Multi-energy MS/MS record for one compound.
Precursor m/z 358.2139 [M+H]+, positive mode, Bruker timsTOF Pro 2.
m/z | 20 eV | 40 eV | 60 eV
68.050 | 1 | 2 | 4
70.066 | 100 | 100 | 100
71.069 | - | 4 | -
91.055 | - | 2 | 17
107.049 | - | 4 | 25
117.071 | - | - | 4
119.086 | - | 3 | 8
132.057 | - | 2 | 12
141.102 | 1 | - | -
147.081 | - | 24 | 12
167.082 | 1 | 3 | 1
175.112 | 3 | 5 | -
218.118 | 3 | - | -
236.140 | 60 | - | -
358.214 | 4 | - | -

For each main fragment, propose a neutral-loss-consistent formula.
236.140 C12H18N3O2+, 147.081 C10H11O+, 132.057 C7H6N3+, 107.049 C7H7O+, 91.055 C7H7+, 70.066 C4H8N+
Molecular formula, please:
C20H27N3O3
Structure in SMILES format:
CCOc1ccc(C2CCCN2C(=O)NCc2cc(C(C)C)no2)cc1
